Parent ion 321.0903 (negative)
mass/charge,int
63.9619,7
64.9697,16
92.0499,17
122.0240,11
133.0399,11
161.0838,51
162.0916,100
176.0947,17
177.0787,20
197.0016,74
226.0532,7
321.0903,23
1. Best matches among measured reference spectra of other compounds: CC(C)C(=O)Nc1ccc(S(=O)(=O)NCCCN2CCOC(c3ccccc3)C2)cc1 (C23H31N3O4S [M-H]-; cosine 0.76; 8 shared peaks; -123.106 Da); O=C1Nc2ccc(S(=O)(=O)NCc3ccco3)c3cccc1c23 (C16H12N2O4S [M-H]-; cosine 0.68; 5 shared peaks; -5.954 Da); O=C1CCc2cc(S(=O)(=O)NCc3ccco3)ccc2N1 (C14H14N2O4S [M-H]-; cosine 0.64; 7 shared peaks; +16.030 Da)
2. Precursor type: [M-H]-
3. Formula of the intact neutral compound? C15H18N2O4S
4. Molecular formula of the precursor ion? C15H17N2O4S-
5. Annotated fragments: 197.0016 C7H5N2O3S-; 162.0916 C10H12NO-; 161.0838 C10H11NO-
6. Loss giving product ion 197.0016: C8H12O
7. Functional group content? amide; sulfonamide; benzene ring; furan
8. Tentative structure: CCCC(=O)Nc1ccc(S(=O)(=O)NCc2ccco2)cc1
9. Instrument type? Orbitrap ID-X
10. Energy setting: NCE 45%
